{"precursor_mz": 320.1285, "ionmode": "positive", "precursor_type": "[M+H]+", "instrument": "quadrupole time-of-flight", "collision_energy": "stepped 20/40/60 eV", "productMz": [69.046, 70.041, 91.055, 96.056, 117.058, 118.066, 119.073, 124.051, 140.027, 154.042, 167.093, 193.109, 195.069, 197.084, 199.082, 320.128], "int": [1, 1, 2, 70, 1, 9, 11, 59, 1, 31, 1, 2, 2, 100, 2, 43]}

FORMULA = C15H18ClN5O
SMILES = O=C(CCc1nnc[nH]1)N1CCN(c2ccccc2Cl)CC1
